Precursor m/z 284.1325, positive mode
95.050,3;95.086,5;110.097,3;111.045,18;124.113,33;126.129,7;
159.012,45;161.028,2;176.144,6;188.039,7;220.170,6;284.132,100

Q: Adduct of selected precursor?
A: [M+H]+
Q: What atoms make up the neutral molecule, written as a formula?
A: C14H21NO3S
Q: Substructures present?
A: sulfonamide, pyrrolidine, furan
Q: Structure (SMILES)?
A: Cc1cc(S(=O)(=O)N2CC3CCCCC3C2)c(C)o1
Q: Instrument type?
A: Bruker timsTOF Pro 2
Q: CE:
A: stepped 20/40/60 eV
Q: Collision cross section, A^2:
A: 163.0
